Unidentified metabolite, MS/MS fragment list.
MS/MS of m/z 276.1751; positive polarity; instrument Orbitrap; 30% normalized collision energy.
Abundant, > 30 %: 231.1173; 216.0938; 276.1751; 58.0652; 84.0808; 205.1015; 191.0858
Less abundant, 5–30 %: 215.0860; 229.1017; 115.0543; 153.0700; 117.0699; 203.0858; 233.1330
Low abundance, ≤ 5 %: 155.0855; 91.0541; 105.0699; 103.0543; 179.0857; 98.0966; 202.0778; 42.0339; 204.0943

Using [M+H]+, the arithmetic 276.1751 - 1.0073 gives 275.1678 Da for M.
Exam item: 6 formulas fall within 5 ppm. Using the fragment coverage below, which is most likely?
C7H20F3N7O -1.2 ppm, 40%
C20H21N +1.5 ppm, 94%
C12H22F5N +2.1 ppm, 75%
C17H22FNO -2.6 ppm, 34%
C10H19F2N7 +3.0 ppm, 90%
Chosen: C20H21N. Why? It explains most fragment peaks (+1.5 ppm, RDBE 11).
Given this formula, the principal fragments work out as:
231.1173 C18H15+, loss of dimethylamine or ethylamine (C2H7N)
229.1017 C18H13+, loss of C2H9N
216.0938 C17H12+, loss of C3H10N
215.0860 C17H11+, loss of C3H11N
205.1015 C16H13+, loss of C4H9N
191.0858 C15H11+, loss of C5H11N
115.0543 C9H7+, loss of C11H15N
84.0808 C5H10N+, loss of C15H12
58.0652 C3H8N+, loss of C17H14; dimethyliminium
Parts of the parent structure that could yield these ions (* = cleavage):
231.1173 *CCC=C1c2ccccc2C=Cc2ccccc21
229.1017 *CCC=C1c2ccccc2C=Cc2ccccc21
216.0938 *CC=C1c2ccccc2C=Cc2ccccc21
215.0860 *CC=C1c2ccccc2C=Cc2ccccc21
Here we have cyclobenzaprine, C20H21N, whose SMILES is CN(C)CCC=C1c2ccccc2C=Cc2ccccc21.
Classification: Benzenoids / Dibenzocycloheptenes
